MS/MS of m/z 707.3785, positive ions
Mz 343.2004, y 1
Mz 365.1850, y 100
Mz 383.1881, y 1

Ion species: [2M+Na]+
Formula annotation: C20H26N2O3
Which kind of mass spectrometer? Bruker timsTOF Pro 2
Collision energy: 40 eV
CCS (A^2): 260.6
